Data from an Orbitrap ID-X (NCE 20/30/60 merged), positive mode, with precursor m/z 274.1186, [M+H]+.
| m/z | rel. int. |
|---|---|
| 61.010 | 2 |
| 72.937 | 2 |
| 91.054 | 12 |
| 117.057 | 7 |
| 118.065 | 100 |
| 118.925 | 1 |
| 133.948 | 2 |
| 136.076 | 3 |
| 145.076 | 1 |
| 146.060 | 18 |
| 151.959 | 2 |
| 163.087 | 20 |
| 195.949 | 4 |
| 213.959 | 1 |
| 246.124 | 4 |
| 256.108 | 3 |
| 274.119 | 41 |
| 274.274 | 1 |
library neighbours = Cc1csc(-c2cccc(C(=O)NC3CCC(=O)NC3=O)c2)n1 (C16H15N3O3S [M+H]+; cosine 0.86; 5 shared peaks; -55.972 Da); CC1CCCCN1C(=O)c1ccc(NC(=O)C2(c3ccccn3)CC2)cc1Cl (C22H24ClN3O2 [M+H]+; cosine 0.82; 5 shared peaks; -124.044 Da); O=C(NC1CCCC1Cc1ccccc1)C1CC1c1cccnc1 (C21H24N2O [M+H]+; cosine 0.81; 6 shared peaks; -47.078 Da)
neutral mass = 273.1113
formula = C14H15N3O3
fragments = 163.087 C9H11N2O+; 146.060 C9H8NO+; 118.065 C8H8N+; 117.057 C8H7N+; 91.054 C7H7+
groups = amide; imide; pyridine
smiles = O=C1CCC(NC(=O)C2CCc3cccnc32)C(=O)N1
